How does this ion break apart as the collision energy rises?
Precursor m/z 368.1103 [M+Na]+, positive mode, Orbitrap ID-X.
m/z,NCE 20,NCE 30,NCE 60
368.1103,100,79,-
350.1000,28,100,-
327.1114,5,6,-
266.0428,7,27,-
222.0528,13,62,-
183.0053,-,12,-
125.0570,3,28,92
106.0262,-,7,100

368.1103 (C18H19NNaO6+) is most intense at low collision energy but is overtaken by 106.0262 (C4H5NNaO+) at high collision energy.
1. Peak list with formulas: 350.1000 C18H17NNaO5+, 266.0428 C13H9NNaO4+, 222.0528 C12H9NNaO2+, 183.0053 C9H4NaO3+, 125.0570 C5H10NaO2+, 106.0262 C4H5NNaO+
2. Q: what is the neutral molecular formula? C18H19NO6
3. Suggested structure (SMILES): C1(=O)c2ccccc2C2(O)NC(C)=C(C(=O)OCC3CCCO3)C12O
